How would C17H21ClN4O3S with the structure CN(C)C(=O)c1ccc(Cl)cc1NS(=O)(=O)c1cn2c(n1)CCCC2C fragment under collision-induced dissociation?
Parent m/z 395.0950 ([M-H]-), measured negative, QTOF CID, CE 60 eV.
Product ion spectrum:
80.0381(101) 93.0458(91) 95.0251(64) 108.0321(43) 134.0843(118) 135.0923(660) 150.0798(74) 159.0560(51) 195.0321(62) 197.0480(50) 199.0538(74) 231.0196(102) 244.0290(302) 286.0748(119) 379.0640(1000) 395.0957(116)
Collision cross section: 193.0
